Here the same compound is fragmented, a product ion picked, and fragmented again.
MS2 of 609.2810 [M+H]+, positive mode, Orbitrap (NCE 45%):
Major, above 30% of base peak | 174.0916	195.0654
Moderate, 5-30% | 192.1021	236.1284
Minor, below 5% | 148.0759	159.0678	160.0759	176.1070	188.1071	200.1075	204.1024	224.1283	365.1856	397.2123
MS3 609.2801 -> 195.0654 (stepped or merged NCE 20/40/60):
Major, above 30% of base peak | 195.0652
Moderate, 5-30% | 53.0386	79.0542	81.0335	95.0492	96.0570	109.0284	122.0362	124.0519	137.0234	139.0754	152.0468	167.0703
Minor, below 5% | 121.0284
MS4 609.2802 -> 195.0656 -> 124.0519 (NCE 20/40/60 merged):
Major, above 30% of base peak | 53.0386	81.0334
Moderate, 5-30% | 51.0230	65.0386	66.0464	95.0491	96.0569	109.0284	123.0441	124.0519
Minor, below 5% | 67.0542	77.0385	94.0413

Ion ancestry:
C33H41N2O9+ -(C23H30N2O5)-> C10H11O4+ -(C3H3O2)-> C7H8O2+
Formula:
C33H40N2O9
Assigned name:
reserpine
Inferred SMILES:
COC(=O)C1C2CC3c4[nH]c5cc(OC)ccc5c4CCN3CC2CC(OC(=O)c2cc(OC)c(OC)c(OC)c2)C1OC
